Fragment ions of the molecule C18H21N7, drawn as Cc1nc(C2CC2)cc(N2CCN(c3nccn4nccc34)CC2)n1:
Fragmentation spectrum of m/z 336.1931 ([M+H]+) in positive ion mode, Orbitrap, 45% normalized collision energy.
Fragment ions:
high, 30-100%: 187.098 [C10H11N4+]. mid, 5-30%: 161.082 [C8H9N4+]	176.118 [C10H14N3+]	336.193 [C18H22N7+].
